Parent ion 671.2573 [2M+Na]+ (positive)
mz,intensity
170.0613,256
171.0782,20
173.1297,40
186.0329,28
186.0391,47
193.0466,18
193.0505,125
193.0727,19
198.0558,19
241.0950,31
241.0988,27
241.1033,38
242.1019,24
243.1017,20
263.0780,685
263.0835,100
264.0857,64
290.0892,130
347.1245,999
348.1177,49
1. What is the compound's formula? C16H16N6O2
2. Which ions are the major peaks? 170.0613 C11H8NO+
3. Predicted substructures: amide, benzene ring, pyridine
4. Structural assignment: CC(NC(=O)c1cc(Oc2ccccc2)ccn1)c1nnnn1C
5. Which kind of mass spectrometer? Bruker timsTOF Pro 2
6. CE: 60 eV
7. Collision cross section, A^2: 259.4
